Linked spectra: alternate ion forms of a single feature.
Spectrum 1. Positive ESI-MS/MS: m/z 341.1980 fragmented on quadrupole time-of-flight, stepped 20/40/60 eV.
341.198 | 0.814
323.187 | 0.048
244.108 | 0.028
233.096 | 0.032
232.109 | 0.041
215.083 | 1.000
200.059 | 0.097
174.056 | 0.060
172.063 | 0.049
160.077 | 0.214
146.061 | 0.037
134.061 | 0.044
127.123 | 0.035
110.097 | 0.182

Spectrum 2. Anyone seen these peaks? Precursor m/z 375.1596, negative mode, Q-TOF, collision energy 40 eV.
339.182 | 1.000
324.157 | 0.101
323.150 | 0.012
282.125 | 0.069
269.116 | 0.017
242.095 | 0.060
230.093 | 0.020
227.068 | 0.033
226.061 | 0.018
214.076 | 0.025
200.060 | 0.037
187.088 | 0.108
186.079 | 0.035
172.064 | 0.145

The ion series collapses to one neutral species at 340.1907 from 341.1980 as [M+H]+; 340.1902 from 375.1596 as [M+Cl]-.
{"formula": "C19H24N4O2", "fragments": "from the [M+H]+ precursor, 323.187 C19H23N4O+, 215.083 C12H11N2O2+, 200.059 C11H8N2O2+, 172.063 C10H8N2O+, 110.097 C7H12N+", "smiles": "c1(-c2nc(C(=O)NC3CC34CCNCC4)c(C)[nH]2)cccc(OC)c1"}
